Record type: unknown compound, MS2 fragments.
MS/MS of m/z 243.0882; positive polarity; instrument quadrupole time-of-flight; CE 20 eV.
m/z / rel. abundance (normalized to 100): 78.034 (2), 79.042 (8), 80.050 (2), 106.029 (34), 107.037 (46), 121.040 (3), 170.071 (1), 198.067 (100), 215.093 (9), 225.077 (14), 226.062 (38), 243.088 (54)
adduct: [M+H]+
formula: C12H10N4O2
smiles: NC(=O)c1cccc(NC(=O)c2ccncc2)n1
